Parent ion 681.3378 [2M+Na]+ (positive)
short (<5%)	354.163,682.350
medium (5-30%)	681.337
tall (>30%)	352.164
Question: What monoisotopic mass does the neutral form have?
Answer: 329.1739
Question: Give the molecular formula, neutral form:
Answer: C18H23N3O3
Question: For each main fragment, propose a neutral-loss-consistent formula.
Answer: 352.164 C18H23N3NaO3+
Question: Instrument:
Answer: Bruker timsTOF Pro 2
Question: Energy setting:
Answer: 20 eV
Question: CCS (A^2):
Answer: 248.6
